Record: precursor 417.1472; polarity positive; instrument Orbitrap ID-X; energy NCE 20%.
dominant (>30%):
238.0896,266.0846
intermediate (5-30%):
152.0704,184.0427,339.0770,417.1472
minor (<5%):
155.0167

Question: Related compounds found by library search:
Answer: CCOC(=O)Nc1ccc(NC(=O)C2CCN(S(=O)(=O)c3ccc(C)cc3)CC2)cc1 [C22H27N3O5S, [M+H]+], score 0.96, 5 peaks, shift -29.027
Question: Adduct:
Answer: [M+H]+
Question: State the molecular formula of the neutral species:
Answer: C21H24N2O5S
Question: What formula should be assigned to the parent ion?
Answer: C21H25N2O5S+
Question: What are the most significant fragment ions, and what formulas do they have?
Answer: 266.0846 C13H16NO3S+; 238.0896 C12H16NO2S+; 184.0427 C8H10NO2S+; 152.0704 C8H10NO2+
Question: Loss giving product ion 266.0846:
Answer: C8H9NO2
Question: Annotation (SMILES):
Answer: Cc1ccc(S(=O)(=O)N2CCC(C(=O)Nc3ccc4c(c3)OCCO4)CC2)cc1
